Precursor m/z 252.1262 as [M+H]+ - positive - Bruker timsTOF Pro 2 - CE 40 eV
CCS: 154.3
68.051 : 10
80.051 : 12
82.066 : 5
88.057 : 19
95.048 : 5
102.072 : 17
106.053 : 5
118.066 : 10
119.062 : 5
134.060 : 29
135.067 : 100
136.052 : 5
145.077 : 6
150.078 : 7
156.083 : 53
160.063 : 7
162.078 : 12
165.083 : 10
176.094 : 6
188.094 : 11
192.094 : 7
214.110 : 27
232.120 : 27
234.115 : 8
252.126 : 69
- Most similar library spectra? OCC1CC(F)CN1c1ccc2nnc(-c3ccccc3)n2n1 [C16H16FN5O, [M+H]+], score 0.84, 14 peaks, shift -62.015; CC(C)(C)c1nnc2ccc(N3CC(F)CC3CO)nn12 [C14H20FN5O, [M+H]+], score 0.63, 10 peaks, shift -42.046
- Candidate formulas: C10H21NO4S (-0.8 ppm), C8H15F2N5O2 (-1.8 ppm), C11H14FN5O (+2.7 ppm), C12H23Cl2N (-7.3 ppm); 11 CHNOPSFCl formulas within 10 ppm
- Chemical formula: C11H14FN5O
- Losses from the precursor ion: H2O (water) to 234.115; FH (hydrogen fluoride) to 232.120
- Which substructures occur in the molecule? alcohol; pyrrolidine
- Canonical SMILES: Cc1nnc2ccc(N3CC(F)CC3CO)nn12
- Library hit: [(2S,4S)-4-fluoro-1-{3-methyl-[1,2,4]triazolo[4,3-b]pyridazin-6-yl}pyrrolidin-2-yl]methanol
